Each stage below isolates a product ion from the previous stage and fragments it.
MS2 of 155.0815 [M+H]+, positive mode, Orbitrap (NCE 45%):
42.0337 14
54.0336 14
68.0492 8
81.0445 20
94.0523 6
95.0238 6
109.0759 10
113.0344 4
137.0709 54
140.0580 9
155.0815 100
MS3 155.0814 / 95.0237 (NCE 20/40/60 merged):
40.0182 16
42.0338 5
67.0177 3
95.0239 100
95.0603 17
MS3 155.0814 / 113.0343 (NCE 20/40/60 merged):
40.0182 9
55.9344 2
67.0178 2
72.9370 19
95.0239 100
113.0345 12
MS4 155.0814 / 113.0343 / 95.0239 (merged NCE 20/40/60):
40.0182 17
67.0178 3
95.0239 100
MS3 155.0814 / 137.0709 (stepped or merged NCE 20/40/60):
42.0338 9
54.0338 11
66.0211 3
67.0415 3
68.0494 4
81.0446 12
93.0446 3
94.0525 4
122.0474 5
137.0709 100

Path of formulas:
C7H11N2O2+, minus C3H8O gives C4H3N2O+
C7H11N2O2+, minus C3H6 gives C4H5N2O2+, minus H2O gives C4H3N2O+
C7H11N2O2+, minus H2O gives C7H9N2O+
Question: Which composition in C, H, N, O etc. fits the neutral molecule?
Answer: C7H10N2O2
Question: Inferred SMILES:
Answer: CCc1cc(C(=O)O)nn1C
